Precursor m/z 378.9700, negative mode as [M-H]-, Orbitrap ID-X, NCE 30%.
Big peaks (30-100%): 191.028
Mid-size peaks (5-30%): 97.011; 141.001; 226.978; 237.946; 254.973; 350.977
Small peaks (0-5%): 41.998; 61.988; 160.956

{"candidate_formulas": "C17H11Cl2O4P (+0.2 ppm), C9H7Cl2FN8O2S (-0.3 ppm), C14H9Cl2F3N2OS (+2.1 ppm), C16H10Cl2N2O3S (-4.3 ppm), C19H6Cl2N2O3 (+4.6 ppm); 94 CHNOPSFCl formulas within 5 ppm", "formula": "C16H10Cl2N2O3S", "neutral_losses": "CO (carbon monoxide) to 350.977", "diagnostic_ions": "41.998 = cyanate", "smiles": "Cc1cc(C(=O)NN=Cc2coc3c(Cl)cc(Cl)cc3c2=O)cs1"}
